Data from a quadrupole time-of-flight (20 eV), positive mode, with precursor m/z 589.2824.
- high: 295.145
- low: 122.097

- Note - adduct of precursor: [2M+H]+
- Neutral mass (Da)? 294.1368
- Formula: C18H18N2O2
- Total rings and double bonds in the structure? 11
- What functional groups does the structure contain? amide, lactam, benzene ring
- Suggested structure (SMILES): Cc1ccc(N(C)C(=O)C2CC(=O)Nc3ccccc32)cc1
- Compound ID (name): N-methyl-N-(4-methylphenyl)-2-oxo-1,2,3,4-tetrahydroquinoline-4-carboxamide
